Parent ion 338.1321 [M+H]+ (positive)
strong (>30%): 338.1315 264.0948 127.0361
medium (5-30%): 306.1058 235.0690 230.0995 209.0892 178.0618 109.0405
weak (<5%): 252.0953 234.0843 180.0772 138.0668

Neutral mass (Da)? 337.1238. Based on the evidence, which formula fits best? C16H17F2N3O3. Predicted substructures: ester, amide, methoxy, benzene ring, pyrazole, aryl fluoride. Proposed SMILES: COC(=O)CCN(Cc1ccc(F)c(F)c1)C(=O)c1cc(C)n[nH]1. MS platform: Bruker timsTOF Pro 2. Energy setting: 20 eV.
